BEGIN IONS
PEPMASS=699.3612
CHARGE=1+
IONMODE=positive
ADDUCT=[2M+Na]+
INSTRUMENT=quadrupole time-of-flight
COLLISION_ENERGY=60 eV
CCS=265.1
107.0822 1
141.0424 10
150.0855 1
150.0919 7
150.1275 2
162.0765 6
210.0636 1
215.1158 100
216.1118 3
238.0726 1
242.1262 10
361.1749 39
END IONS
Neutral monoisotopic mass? 338.1855. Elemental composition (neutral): C18H22N6O. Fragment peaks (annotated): 361.1749 C18H22N6NaO+, 215.1158 C11H16N2NaO+, 150.0919 C9H12NO+, 141.0424 C7H6N2Na+. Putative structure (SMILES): CC(NC(=O)N1CC2CC=CCC2C1)c1nnnn1-c1ccccc1.
